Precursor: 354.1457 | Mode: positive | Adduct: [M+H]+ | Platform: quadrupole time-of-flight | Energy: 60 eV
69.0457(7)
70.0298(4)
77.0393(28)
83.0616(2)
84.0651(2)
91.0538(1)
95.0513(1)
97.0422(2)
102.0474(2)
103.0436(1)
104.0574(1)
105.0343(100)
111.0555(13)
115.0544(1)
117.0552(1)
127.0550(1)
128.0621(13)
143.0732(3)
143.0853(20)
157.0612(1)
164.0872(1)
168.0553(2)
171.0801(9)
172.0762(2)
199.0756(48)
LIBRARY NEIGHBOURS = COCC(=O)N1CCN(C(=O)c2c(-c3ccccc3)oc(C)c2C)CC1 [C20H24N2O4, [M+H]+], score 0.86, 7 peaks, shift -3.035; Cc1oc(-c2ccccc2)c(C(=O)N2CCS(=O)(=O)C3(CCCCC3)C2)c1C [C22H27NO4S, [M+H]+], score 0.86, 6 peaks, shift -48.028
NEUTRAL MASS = 353.1376
FORMULA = C19H19N3O4
PRECURSOR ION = C19H20N3O4+
SMILES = c1ccccc1-c1oc(C)c(C)c1C(=O)N1CCN2C(=O)NC(=O)C2C1
